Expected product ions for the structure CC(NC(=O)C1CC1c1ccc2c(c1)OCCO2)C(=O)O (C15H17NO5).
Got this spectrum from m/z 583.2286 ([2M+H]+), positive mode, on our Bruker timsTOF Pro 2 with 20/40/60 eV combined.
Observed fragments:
strong (>30%): 203.070 [C12H11O3+] 292.119 [C15H18NO5+]
medium (5-30%): 175.076 [C11H11O2+] 233.083 [C13H13O4+] 246.115 [C14H16NO3+]
weak (<5%): 80.049 [C5H6N+] 159.043 [C10H7O2+] 163.076 [C10H11O2+] 204.078 [C12H12O3+]
CCS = 228.5
